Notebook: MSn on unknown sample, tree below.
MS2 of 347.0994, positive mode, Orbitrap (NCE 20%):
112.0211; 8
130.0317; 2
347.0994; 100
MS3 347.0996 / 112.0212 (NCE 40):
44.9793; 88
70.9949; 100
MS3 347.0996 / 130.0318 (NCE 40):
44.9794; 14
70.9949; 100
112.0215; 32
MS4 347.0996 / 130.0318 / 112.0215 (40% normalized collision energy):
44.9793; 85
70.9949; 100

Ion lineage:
C16H19N4OS2+, minus C11H13N3OS gives C5H6NS+
Adduct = [M+H]+
Formula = C16H18N4OS2
Smiles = Cc1nc(CN2CCC(c3nnc(-c4ccsc4)o3)CC2)cs1
